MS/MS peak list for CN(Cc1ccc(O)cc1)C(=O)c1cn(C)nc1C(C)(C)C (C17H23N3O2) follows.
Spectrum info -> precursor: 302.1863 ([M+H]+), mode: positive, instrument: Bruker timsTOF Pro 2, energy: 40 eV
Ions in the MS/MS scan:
mass/charge|I [%]|Annotation
77.039|7|C6H5+
82.029|12|
83.060|9|C4H7N2+
107.050|100|C7H7O+
109.040|15|C5H5N2O+
139.123|11|C8H15N2+
140.082|13|C6H10N3O+
149.071|6|C8H9N2O+
165.103|17|C9H13N2O+
180.113|3|C9H14N3O+
196.145|7|C10H18N3O+
302.186|3|C17H24N3O2+
CCS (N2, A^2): 175.4
